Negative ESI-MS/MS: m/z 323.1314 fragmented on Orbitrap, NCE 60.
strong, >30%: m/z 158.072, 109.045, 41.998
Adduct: [M-H]-
Formula: C18H17FN4O
Smiles: c1cc(F)ccc1CC(=O)NCc1cncc(-c2ccnn2C)c1
